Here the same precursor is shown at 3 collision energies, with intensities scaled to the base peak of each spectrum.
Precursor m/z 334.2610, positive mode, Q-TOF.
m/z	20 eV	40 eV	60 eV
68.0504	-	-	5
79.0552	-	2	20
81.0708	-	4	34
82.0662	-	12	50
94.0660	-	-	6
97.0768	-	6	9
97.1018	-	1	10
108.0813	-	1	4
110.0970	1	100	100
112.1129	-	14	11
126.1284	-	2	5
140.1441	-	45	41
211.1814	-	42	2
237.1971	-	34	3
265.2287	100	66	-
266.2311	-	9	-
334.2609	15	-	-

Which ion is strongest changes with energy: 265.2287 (C16H29N2O+) at the low end, 110.0970 (C7H12N+) at the high end.
{"adduct": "[M+H]+", "fragments": "265.2287 C16H29N2O+, 237.1971 C14H25N2O+, 211.1814 C12H23N2O+, 140.1441 C9H18N+, 112.1129 C7H14N+, 110.0970 C7H12N+, 82.0662 C5H8N+, 81.0708 C6H9+", "formula": "C18H31N5O", "smiles": "CN(CC1CCCCC1)C(=O)CN1CCCC(n2ccnn2)CC1"}
